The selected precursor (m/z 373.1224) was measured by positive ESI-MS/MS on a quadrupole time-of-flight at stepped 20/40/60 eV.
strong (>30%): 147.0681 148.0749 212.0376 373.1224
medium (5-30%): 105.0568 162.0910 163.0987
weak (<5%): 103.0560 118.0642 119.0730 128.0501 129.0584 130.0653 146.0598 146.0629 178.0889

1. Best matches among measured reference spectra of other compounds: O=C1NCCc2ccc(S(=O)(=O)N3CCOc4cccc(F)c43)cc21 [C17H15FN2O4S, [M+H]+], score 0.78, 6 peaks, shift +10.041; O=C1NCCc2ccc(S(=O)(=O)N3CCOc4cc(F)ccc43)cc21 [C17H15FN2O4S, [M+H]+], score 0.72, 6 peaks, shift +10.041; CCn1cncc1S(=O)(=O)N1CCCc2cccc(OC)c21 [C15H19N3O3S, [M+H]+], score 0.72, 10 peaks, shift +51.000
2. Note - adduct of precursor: [M+H]+
3. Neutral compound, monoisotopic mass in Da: 372.1144
4. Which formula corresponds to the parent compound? C19H20N2O4S
5. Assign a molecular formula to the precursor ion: C19H21N2O4S+
6. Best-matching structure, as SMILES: COc1ccc2c(c1)CCCN2S(=O)(=O)c1ccc2c(c1)CCC(=O)N2
7. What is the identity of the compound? 6-[(6-methoxy-1,2,3,4-tetrahydroquinolin-1-yl)sulfonyl]-1,2,3,4-tetrahydroquinolin-2-one
